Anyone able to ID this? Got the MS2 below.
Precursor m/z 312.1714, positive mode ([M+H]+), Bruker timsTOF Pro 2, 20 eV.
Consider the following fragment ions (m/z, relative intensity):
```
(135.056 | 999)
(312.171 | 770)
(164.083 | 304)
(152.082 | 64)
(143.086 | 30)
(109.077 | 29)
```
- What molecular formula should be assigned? C18H21N3O2
- Which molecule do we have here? 1-(5-methylpyridin-3-yl)-3-{[(2S,3R)-2-phenyloxolan-3-yl]methyl}urea
- Enter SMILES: N(C(=O)NCC1CCOC1c1ccccc1)c1cncc(C)c1
